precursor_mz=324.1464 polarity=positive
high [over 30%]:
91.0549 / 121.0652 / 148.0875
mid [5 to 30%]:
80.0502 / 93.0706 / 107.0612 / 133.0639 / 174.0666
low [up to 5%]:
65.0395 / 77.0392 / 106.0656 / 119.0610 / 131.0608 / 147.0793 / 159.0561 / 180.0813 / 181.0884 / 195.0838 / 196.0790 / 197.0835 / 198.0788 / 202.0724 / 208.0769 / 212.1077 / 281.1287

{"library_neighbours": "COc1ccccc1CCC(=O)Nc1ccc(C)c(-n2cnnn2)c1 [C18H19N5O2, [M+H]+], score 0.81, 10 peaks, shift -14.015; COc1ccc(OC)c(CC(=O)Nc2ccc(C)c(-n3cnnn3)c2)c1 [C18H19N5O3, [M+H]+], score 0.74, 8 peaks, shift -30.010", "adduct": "[M+H]+", "candidate_formulas": "C17H17N5O2 (+2.8 ppm), C11H19F2N5O4 (-4.3 ppm), C14H21ClF3N3 (+4.7 ppm); 34 CHNOPSFCl formulas within 10 ppm", "formula": "C17H17N5O2", "rdbe": "12", "groups": "amide, methoxy, benzene ring", "smiles": "COc1ccccc1CC(=O)Nc1cccc(-n2nnnc2C)c1", "name": "2-(2-methoxyphenyl)-N-[3-(5-methyl-1H-1,2,3,4-tetrazol-1-yl)phenyl]acetamide", "instrument": "Bruker timsTOF Pro 2", "collision_energy": "40 eV", "ccs": "184.9"}
